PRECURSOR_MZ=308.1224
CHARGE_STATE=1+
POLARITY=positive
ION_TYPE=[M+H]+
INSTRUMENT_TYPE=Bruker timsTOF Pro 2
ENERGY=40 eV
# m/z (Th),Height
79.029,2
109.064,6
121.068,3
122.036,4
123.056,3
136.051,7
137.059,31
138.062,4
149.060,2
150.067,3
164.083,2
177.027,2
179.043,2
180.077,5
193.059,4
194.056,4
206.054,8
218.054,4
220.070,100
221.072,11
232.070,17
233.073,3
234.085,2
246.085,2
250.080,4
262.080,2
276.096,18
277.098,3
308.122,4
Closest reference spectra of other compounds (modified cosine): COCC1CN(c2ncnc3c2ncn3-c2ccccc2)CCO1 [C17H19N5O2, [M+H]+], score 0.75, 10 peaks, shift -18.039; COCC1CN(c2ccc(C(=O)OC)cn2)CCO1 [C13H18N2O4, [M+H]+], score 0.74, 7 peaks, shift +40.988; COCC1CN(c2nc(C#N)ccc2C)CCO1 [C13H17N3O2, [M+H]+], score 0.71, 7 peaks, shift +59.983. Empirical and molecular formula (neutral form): C12H16F3N3O3. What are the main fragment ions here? 276.096 C11H13F3N3O2+; 232.070 C9H9F3N3O+; 220.070 C8H9F3N3O+; 206.054 C7H7F3N3O+; 180.077 C8H10N3O2+. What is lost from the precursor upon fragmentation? CH4O (methanol) to 276.096. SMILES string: COCC1CN(c2ccc(OCC(F)(F)F)nn2)CCO1.
